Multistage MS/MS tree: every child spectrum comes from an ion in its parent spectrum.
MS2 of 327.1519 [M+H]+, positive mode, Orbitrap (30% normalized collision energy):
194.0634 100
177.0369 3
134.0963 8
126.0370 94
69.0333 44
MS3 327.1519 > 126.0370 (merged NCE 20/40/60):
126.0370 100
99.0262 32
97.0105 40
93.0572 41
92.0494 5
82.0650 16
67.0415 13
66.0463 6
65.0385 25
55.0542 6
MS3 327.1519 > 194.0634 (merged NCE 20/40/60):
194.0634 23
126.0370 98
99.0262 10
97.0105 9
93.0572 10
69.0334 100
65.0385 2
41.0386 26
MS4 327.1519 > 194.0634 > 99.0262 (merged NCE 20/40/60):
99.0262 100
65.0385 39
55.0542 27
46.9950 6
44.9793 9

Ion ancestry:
C19H23N2OS+ -(C13H15NO)-> C6H8NS+
C19H23N2OS+ -(C9H11N)-> C10H12NOS+ -(C5H5NO)-> C5H7S+
formula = C19H22N2OS
smiles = O=C(NCC(c1ccsc1)N1CCc2ccccc2C1)C1CC1
